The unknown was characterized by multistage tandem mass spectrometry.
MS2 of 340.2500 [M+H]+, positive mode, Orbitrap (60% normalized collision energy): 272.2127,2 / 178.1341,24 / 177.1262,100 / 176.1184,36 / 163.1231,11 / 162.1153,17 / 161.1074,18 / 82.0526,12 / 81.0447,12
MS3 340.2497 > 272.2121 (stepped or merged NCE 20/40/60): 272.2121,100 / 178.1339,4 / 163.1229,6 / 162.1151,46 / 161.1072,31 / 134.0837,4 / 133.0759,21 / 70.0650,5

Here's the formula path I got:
C20H30N5+ -(C3H4N2)-> C17H26N3+
Which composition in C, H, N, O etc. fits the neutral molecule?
C20H29N5
What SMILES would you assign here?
c1cc(CNC(c2ncc[nH]2)C2CCCCC2)cc(N2CCCC2)n1
